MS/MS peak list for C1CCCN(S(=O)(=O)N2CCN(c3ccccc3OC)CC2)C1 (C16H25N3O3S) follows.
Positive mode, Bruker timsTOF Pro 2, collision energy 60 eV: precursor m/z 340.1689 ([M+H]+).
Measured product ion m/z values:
strong (>30%): 150.092 [C9H12NO+] 135.068 [C8H9NO+] 134.061 [C8H8NO+]
medium (5-30%): 120.045 [C7H6NO+]
weak (<5%): 122.061 [C7H8NO+]
Collision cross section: 176.8
